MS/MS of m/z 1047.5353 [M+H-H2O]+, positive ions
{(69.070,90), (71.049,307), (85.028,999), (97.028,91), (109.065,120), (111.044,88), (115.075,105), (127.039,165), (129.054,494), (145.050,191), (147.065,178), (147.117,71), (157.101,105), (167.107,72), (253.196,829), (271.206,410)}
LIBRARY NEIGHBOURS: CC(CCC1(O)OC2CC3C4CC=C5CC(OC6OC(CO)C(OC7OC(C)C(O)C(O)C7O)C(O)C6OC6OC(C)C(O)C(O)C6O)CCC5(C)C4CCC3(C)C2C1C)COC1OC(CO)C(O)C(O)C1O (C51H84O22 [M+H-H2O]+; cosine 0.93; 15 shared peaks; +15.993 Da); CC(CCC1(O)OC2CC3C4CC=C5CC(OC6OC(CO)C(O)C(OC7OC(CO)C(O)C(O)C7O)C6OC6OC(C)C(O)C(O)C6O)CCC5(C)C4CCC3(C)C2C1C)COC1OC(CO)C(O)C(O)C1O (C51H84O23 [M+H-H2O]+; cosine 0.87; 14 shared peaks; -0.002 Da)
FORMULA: C51H84O23
FRAGMENTS: 129.054 C6H9O3+, 85.028 C4H5O2+, 71.049 C4H7O+
DIAGNOSTIC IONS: 69.070 = prenyl cation
CLASS: Steroidal glycosides
NP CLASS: Terpenoids / Steroids
SMILES: CC(CCC1(O)OC2CC3C4CC=C5CC(OC6OC(CO)C(OC7OC(CO)C(O)C(O)C7O)C(O)C6OC6OC(C)C(O)C(O)C6O)CCC5(C)C4CCC3(C)C2C1C)COC1OC(CO)C(O)C(O)C1O
NAME: Protodeltonin
REPORTED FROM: Balanites aegyptiaca, Trigonella foenum-graecum, Dioscorea sinoparviflora, Dioscorea saxatilis and others
INSTRUMENT: Orbitrap ID-X
COLLISION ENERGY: 30% (normalized)
